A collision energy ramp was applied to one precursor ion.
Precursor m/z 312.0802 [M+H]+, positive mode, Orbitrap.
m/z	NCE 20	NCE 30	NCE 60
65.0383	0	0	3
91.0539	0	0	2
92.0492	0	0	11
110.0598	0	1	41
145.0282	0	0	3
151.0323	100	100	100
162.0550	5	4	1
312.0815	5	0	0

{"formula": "C16H13N3O2S", "smiles": "Cc1cccc(NC(=S)NC(=O)c2cc3ccccc3o2)n1"}
